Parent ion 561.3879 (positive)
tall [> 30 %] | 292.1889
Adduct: [2M+Na]+
Formula: C15H27NO3
Fragments: 292.1889 C15H27NNaO3+
Instrument: Bruker timsTOF Pro 2
Collision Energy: 40 eV
Ccs: 247.3
